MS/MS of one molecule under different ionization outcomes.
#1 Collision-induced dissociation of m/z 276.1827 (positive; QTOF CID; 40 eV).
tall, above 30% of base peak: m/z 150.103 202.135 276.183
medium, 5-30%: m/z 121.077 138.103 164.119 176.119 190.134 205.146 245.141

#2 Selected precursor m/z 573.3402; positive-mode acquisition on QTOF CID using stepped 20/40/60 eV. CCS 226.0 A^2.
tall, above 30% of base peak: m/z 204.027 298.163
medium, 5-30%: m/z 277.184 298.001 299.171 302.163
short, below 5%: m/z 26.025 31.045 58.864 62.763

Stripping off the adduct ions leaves 275.1754 from 276.1827 as [M+H]+; 275.1755 from 573.3402 as [2M+Na]+.
FORMULA: C14H21N5O
FRAGMENTS: from the [M+H]+ precursor, 245.141 C13H17N4O+; 205.146 C11H17N4+; 202.135 C12H16N3+; 150.103 C8H12N3+; 121.077 C7H9N2+
SMILES: CCc1cc(N2CCC3C(C2)NC(=O)N3C)nc(C)n1
